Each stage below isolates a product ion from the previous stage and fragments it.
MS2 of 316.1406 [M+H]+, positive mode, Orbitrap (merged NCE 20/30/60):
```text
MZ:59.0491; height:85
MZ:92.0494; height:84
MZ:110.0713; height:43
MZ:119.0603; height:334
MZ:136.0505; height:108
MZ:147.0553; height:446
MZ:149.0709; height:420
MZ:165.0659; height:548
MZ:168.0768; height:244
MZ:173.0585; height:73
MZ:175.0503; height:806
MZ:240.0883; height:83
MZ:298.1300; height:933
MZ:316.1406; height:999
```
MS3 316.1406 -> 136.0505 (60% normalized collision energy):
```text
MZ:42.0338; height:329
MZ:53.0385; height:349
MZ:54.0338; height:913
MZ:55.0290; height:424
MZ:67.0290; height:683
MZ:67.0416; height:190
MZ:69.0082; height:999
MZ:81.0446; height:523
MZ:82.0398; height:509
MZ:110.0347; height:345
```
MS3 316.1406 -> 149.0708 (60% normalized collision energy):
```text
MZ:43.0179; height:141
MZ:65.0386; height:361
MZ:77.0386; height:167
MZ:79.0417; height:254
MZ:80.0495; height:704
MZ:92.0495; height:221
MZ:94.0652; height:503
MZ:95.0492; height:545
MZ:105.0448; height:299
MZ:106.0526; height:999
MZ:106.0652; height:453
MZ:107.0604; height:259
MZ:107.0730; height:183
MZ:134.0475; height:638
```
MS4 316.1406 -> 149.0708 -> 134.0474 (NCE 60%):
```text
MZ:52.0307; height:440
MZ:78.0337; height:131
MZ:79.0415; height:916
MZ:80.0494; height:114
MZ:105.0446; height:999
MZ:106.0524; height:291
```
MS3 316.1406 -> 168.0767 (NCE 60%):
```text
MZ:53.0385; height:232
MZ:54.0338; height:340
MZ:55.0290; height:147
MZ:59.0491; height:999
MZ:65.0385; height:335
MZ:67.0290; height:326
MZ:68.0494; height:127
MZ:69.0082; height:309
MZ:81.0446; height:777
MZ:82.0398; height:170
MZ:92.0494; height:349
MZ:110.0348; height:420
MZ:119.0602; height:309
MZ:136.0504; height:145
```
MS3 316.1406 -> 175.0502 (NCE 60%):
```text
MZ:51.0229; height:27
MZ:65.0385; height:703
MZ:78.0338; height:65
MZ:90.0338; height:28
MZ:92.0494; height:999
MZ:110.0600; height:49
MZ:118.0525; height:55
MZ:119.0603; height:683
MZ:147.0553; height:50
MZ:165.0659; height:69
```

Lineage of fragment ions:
C15H18N5O3+ -(C9H12N2O2)-> C6H6N3O+
C15H18N5O3+ -(C7H9N3O2)-> C8H9N2O+ -(CH3)-> C7H6N2O+
C15H18N5O3+ -(C8H8N2O)-> C7H10N3O2+
C15H18N5O3+ -(C6H11N3O)-> C9H7N2O2+
1. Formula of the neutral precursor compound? C15H17N5O3
2. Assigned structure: COCCn1ccc(NC(=O)c2ccc3c(c2)[nH]c(=O)n3C)n1
